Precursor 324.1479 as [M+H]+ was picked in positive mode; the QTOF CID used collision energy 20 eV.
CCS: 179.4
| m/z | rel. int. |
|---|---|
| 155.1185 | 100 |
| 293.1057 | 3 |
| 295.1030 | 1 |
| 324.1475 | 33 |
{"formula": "C16H22ClN3O2", "neutral_losses": "CH5N (methylamine) to 293.1057", "smiles": "CNC(=O)C1CCN(CCC(=O)Nc2cccc(Cl)c2)CC1"}
